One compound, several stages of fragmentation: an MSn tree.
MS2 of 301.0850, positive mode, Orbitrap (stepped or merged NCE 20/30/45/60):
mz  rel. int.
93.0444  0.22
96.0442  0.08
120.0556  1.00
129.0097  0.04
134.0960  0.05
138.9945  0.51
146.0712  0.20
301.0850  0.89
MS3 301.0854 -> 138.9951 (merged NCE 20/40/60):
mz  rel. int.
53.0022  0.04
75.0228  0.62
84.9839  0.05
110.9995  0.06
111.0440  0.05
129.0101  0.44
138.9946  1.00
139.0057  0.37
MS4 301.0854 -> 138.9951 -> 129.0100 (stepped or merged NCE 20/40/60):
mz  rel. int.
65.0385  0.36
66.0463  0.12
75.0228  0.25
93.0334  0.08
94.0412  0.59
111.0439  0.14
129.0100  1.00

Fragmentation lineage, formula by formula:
C15H14ClN4O+ -(C8H10N4)-> C7H4ClO+
What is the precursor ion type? [M+H]+. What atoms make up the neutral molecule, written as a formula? C15H13ClN4O. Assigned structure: CC(NC(=O)c1ccc(Cl)cc1)c1nnc2ccccn12.
